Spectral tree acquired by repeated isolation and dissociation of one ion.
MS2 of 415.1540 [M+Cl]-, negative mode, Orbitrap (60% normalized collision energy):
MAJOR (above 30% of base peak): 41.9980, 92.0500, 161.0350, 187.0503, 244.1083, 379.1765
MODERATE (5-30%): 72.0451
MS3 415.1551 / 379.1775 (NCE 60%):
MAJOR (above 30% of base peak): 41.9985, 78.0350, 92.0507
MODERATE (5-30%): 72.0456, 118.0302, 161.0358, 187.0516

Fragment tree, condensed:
C21H24ClN4O3-, minus ClH gives C21H23N4O3-
Proposed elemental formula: C21H24N4O3. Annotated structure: CCC(=O)N1CCCN(C(=O)c2cccc(NC(=O)c3cccnc3)c2)CC1.
